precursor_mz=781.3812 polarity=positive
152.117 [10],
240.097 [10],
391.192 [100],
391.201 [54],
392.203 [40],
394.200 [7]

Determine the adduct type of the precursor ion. [2M+H]+. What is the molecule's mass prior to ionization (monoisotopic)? 390.1867. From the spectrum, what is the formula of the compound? C20H24F2N4O2. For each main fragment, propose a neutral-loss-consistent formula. 152.117 C8H14N3+. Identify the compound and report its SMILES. [nH]1nccc1C1CCN(C(=O)C(NC(=O)c2c(F)cccc2F)C(C)C)CC1. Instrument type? Bruker timsTOF Pro 2. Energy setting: 20 eV. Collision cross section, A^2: 269.4.
